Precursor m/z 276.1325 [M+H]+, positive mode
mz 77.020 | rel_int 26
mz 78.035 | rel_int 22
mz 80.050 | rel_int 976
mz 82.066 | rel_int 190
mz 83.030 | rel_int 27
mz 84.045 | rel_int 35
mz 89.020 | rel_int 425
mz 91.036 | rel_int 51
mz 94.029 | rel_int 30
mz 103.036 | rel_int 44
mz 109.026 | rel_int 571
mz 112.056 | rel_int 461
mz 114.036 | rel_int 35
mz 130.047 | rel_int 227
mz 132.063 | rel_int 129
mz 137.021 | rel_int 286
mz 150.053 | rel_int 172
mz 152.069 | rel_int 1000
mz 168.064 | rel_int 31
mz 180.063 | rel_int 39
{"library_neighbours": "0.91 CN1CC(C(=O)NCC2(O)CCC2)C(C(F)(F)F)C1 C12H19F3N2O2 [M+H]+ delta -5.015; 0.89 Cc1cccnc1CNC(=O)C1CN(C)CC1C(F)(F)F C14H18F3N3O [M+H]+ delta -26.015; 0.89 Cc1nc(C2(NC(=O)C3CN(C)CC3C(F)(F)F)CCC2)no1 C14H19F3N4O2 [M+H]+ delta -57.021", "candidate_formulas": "C12H16F3N3O (+2.5 ppm), C8H18N7O2P (-2.7 ppm), C7H19F2N5O2S (+9.0 ppm); 16 CHNOPSFCl formulas within 10 ppm", "formula": "C12H16F3N3O", "precursor_ion": "C12H17F3N3O+", "fragments": "152.069 C6H9F3N+, 150.053 C6H7F3N+, 137.021 C5H4F3O+, 132.063 C6H8F2N+, 112.056 C6H7FN+, 109.026 C4H4F3+, 89.020 C4H3F2+, 82.066 C5H8N+", "smiles": "c1cc[nH]c1CNC(=O)C1CN(C)CC1C(F)(F)F", "instrument": "Bruker timsTOF Pro 2", "collision_energy": "60 eV", "ccs": "160.1"}
